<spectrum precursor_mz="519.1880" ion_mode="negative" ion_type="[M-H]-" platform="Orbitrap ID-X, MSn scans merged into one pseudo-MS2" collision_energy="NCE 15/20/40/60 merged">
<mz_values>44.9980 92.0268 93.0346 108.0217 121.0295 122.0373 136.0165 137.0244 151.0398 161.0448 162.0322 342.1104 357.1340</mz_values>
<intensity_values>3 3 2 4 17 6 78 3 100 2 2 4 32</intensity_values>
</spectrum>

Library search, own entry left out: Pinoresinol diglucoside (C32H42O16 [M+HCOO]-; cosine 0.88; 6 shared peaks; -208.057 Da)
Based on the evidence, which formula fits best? C26H32O11
Fragment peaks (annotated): 357.1340 C20H21O6-; 151.0398 C8H7O3-; 136.0165 C7H4O3-
Which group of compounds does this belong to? Lignan glycosides
Name: Epipinoresinol-4'-O-|A-D-glucoside
What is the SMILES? COc1cc(C2OCC3C(c4ccc(OC5OC(CO)C(O)C(O)C5O)c(OC)c4)OCC23)ccc1O
Which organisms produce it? Cistanche tubulosa, Cistanche phelypaea, Balanophora japonica, Valeriana officinalis, among others
